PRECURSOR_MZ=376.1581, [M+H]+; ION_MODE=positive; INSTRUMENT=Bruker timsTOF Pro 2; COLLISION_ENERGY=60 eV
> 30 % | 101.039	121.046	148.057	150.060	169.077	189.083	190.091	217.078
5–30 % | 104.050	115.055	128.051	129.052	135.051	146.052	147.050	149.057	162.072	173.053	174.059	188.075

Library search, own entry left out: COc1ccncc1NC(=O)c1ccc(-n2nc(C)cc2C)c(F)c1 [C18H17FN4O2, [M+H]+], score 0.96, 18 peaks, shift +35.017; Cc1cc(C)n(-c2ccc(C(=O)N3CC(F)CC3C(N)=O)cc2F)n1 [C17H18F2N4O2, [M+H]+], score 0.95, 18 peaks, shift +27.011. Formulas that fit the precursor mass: C11H27FN5O4PS (+0.8 ppm), C10H26N5O8P (-2.9 ppm), C21H18FN5O (+3.4 ppm), C17H24ClF2N3O2 (-4.5 ppm); 83 CHNOPSFCl formulas within 10 ppm. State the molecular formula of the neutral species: C21H18FN5O. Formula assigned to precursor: C21H19FN5O+. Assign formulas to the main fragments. 217.078 C12H10FN2O+, 190.091 C11H11FN2+, 189.083 C11H10FN2+. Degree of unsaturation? 15. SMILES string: c1nn(-c2ccccc2)cc1NC(=O)c1ccc(-n2nc(C)cc2C)c(F)c1.
